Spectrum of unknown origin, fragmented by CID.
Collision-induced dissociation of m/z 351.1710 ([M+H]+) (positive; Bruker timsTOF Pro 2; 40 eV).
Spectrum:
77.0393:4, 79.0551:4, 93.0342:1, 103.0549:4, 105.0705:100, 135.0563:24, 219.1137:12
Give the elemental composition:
C21H22N2O3
So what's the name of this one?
3-[4-(oxan-4-yloxy)phenyl]-5-(1-phenylethyl)-1,2,4-oxadiazole
What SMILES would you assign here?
CC(c1ccccc1)c1nc(-c2ccc(OC3CCOCC3)cc2)no1
